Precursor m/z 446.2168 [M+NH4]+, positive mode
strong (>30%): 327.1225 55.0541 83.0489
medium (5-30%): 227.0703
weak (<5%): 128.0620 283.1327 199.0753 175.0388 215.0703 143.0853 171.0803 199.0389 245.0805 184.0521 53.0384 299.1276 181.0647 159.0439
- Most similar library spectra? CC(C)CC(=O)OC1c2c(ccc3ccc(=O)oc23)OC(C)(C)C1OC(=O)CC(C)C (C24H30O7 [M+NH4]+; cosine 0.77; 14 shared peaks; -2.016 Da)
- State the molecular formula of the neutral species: C24H28O7
- Identify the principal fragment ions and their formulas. 327.1225 C19H19O5+, 83.0489 C5H7O+, 55.0541 C4H7+
- What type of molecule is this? Coumarins and derivatives
- Functional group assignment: ester, benzene ring
- Assigned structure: CC=C(C)C(=O)OC1C(OC(=O)CC(C)C)c2c(ccc3ccc(=O)oc23)OC1(C)C
- Compound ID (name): Praeruptorin E
- Reported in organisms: Rhinacanthus nasutus
- Instrument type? Orbitrap ID-X, MSn scans merged into one pseudo-MS2
- Which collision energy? merged NCE 15/20/40/60
